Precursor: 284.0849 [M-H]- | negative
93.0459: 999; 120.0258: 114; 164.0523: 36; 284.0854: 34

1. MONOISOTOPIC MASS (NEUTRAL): 285.0914
2. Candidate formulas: C17H16ClNO (+0.5 ppm), C8H12FN9S (+0.5 ppm), C7H14ClF2N7O (+1.9 ppm), C15H12FN3O2 (+2.9 ppm), C14H17ClFNO2 (-3.5 ppm); 14 CHNOPSFCl formulas within 5 ppm
3. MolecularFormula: C15H12FN3O2
4. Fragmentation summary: 164.0523 C9H7FNO-, 120.0258 C7H3FN-, 93.0459 C5H5N2-
5. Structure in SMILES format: O=C(Nc1cccnc1)C1CC(c2ccc(F)cc2)=NO1
6. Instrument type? Orbitrap ID-X
7. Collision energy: NCE 20%
